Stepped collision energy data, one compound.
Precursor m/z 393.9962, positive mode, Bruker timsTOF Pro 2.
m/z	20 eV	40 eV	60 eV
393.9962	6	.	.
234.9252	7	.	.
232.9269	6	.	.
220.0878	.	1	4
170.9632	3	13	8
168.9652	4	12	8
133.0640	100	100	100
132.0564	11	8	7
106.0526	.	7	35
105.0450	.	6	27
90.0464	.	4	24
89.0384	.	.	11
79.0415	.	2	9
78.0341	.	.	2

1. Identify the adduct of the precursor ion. [M+H]+
2. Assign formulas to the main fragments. 168.9652 C7H6Br+, 90.0464 C7H6+, 89.0384 C7H5+
3. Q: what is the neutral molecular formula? C14H12BrN5O2S
4. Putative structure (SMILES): Cc1cc(S(=O)(=O)Nc2ccccc2-n2cnnn2)ccc1Br
